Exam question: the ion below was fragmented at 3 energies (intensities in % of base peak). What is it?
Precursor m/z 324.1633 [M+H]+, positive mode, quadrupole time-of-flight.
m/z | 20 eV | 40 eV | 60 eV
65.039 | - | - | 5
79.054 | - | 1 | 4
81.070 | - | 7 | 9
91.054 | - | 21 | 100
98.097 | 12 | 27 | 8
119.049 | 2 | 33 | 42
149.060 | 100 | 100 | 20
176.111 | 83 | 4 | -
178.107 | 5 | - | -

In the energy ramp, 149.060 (C9H9O2+) starts as the base peak and 91.054 (C7H7+) ends as it.
Interpreted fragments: 176.111 C8H18NOS+; 149.060 C9H9O2+; 119.049 C8H7O+; 98.097 C6H12N+; 91.054 C7H7+. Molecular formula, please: C17H25NO3S. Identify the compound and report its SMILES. CCS(=O)C1CCCCC1NC(C)c1ccc2c(c1)OCO2.
